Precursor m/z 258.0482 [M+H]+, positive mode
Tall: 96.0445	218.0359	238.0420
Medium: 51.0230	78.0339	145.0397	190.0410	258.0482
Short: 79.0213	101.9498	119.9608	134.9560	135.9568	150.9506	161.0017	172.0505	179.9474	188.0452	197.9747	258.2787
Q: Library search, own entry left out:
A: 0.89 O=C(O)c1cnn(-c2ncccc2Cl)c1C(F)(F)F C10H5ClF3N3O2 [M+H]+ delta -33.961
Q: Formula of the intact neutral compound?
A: C10H6F3N3O2
Q: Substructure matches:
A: carboxylic acid; pyridine; pyrazole; trifluoromethyl
Q: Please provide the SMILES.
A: C(F)(F)(F)c1c(C(=O)O)cnn1-c1ccccn1
Q: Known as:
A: 1-(pyridin-2-yl)-5-(trifluoromethyl)-1H-pyrazole-4-carboxylic acid
Q: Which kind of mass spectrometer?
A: Orbitrap ID-X
Q: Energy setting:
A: stepped or merged NCE 20/30/60
